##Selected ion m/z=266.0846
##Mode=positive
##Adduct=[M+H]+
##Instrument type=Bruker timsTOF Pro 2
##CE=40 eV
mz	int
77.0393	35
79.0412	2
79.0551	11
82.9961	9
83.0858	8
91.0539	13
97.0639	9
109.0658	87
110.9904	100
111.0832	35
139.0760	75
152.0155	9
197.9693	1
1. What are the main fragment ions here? 139.0760 C8H11O2+; 110.9904 C5H3OS+; 109.0658 C7H9O+
2. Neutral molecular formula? C13H15NO3S
3. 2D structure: c1(C(COC)NC(=O)c2cccs2)ccc(C)o1
